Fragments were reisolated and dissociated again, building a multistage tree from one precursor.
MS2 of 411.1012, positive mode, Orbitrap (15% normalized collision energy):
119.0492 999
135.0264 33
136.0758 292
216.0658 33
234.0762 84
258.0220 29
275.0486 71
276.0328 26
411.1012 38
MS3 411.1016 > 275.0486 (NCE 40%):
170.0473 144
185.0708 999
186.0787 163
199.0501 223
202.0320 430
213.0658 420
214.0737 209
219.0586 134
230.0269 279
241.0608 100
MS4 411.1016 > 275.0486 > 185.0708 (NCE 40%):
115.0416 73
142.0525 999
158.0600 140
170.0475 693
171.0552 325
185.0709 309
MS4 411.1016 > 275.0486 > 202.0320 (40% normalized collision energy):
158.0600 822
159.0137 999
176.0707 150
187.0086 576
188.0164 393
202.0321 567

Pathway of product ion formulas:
C21H19N2O5S+ -(C8H8O2)-> C13H11N2O3S+ -(C2H3NO2)-> C11H8NOS+
Adduct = [M+H]+
Formula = C21H18N2O5S
Smiles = COc1ccc(-c2ccc(C(=O)O)o2)c(NC(=S)NC(=O)c2ccccc2C)c1
